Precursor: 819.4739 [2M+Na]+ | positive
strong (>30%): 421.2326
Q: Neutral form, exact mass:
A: 398.2430
Q: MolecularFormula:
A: C21H30N6O2
Q: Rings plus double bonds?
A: 10
Q: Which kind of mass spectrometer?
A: Bruker timsTOF Pro 2
Q: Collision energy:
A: 40 eV
Q: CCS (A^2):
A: 287.6
